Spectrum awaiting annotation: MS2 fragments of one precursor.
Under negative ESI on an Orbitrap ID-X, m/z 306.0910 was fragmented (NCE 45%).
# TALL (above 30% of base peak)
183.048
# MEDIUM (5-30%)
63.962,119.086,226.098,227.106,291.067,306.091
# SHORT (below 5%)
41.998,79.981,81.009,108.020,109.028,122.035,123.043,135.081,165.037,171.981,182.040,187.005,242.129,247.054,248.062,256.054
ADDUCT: [M-H]-
NEUTRAL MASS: 307.0991
NEUTRAL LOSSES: CH3 (a methyl radical) to 291.067
FORMULA: C14H17N3O3S
RDBE: 8
GROUPS: methoxy; sulfonamide; benzene ring; pyrimidine
SMILES: COc1ncc(NS(=O)(=O)c2c(C)cc(C)cc2C)cn1
